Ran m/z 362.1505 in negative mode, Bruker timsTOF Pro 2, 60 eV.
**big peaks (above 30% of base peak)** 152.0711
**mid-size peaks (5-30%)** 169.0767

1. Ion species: [M-H]-
2. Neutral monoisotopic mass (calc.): 363.1583
3. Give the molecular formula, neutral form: C21H21N3O3
4. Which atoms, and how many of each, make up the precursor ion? C21H20N3O3-
5. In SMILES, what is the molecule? O=C(CN1C(=O)C2CCCCC2C1=O)Nc1ccc(-c2ccccc2)cn1
